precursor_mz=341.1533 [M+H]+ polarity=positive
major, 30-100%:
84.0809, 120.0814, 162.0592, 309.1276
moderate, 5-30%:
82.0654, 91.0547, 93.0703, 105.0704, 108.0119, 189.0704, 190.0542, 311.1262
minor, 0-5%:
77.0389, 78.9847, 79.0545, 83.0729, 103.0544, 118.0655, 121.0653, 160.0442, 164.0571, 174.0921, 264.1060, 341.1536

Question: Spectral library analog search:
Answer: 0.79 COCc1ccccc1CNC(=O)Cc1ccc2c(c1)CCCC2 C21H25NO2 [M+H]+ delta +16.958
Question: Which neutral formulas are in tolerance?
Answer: C16H24N2O4S (+1.0 ppm), C19H20F4O (+2.9 ppm), C15H29ClO4S (-4.4 ppm), C15H27Cl2FN2O (-7.1 ppm), C12H26ClN4O3P (+8.6 ppm); 57 CHNOPSFCl formulas within 10 ppm
Question: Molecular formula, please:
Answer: C16H24N2O4S
Question: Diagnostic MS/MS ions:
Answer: 91.0547 = benzyl/tropylium; 84.0809 = tetrahydropyridinium (piperidine type); 77.0389 = phenyl
Question: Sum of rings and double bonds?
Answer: 6
Question: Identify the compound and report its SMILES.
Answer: COCc1ccccc1CNC(=O)C1CCN(S(C)(=O)=O)CC1
Question: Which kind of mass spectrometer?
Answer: Bruker timsTOF Pro 2
Question: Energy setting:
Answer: 20/40/60 eV combined
Question: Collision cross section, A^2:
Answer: 173.3
